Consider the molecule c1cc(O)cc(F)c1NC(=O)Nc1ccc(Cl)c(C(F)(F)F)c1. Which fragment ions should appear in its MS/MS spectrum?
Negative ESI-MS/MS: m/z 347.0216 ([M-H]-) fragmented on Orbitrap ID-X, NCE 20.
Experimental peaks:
152.016:80[C7H3FNO2-] 193.999:18[C7H4ClF3N-] 327.017:100[C14H7ClF3N2O2-] 347.023:6[C14H8ClF4N2O2-]
